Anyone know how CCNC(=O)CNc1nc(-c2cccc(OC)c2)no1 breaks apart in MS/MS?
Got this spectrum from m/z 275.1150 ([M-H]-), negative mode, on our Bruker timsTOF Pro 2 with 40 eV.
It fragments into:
126.0673:100 118.0305:99 98.0366:88 104.0384:76 132.0333:63 187.0386:61 127.0522:14 202.0624:11
